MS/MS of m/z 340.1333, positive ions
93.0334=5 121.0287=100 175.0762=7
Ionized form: [M+H]+
MONOISOTOPIC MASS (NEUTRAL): 339.1253
Which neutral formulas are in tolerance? C15H21N3O4S (+2.2 ppm), C10H21F4N3O3S (+6.0 ppm), C10H19F2N7O2S (-8.5 ppm); 60 CHNOPSFCl formulas within 10 ppm
Neutral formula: C15H21N3O4S
Interpreted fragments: 175.0762 C11H11O2+, 121.0287 C7H5O2+, 93.0334 C6H5O+
Does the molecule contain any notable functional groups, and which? amide; sulfonamide; benzene ring; piperazine
What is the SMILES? NS(=O)(=O)N1CCN(C(=O)c2ccc(OCC3CC3)cc2)CC1
Known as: 4-[4-(cyclopropylmethoxy)benzoyl]piperazine-1-sulfonamide
Which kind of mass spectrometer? Bruker timsTOF Pro 2
Which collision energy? 40 eV
CCS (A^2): 185.1
